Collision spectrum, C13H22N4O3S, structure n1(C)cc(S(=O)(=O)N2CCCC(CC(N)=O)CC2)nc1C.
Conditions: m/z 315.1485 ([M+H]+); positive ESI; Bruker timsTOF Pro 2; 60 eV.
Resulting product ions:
```text
95.061  100
82.066  77
96.082  58
94.066  42
112.113  38
159.023  35
83.074  27
95.073  24
110.097  22
98.097  20
80.051  18
81.071  18
79.055  16
83.086  14
77.040  12
101.018  11
115.033  11
74.007  10
86.006  10
97.077  8
```
Collision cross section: 166.8
